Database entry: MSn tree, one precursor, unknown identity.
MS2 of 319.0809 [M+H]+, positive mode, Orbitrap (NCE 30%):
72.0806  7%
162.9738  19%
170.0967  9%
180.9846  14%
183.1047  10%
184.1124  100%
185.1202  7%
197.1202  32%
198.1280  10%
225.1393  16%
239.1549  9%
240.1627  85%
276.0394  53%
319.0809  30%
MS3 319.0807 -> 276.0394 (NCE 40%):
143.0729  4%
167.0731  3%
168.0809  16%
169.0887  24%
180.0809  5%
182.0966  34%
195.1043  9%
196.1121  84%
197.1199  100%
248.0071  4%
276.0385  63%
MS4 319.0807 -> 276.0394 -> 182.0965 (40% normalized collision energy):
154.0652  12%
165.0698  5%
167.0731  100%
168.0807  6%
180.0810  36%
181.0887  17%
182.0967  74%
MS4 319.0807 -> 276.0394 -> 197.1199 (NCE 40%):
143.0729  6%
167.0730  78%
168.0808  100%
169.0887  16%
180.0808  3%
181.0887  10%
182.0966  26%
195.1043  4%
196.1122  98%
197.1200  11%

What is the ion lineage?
C16H20BrN2+ -(C2H5N)-> C14H15BrN+ -(CH3Br)-> C13H12N+
C16H20BrN2+ -(C2H5N)-> C14H15BrN+ -(Br)-> C14H15N+
{"formula": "C16H19BrN2", "name": "Antidepressant agent 1", "smiles": "CCN1CCn2c3c(c4cc(Br)ccc42)CCCC31"}
